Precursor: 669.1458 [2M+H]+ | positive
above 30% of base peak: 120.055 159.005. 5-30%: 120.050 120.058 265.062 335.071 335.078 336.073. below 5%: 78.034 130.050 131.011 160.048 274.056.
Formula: C15H9F3N4O2
Fragments: 159.005 C7H2F3O+; 120.055 C6H6N3+; 78.034 C5H4N+
Smiles: O=C(NCc1nc(-c2ccccn2)no1)c1cc(F)c(F)c(F)c1
Instrument: Bruker timsTOF Pro 2
Collision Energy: 60 eV
